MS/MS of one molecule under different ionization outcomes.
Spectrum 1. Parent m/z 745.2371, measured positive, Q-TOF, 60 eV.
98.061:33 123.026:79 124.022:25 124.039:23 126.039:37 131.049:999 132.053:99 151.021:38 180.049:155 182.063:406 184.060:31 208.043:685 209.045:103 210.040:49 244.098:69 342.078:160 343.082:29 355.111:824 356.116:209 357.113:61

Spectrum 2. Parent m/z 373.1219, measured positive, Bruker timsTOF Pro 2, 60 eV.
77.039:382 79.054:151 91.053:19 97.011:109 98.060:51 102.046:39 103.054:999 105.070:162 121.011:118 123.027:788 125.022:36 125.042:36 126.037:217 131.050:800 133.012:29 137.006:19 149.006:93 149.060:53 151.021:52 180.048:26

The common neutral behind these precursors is 372.1149 from 745.2371 as [2M+H]+, 372.1146 from 373.1219 as [M+H]+.
Q: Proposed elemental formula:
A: C19H20N2O4S
Q: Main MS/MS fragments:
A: from the [2M+H]+ precursor, 355.111 C19H19N2O3S+, 208.043 C10H10NO2S+, 182.063 C9H12NOS+, 180.049 C9H10NOS+, 131.049 C9H7O+
Q: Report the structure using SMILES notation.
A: CN1C(=O)CC(C(=O)NCCc2ccc(C(=O)O)cc2)C1c1cccs1
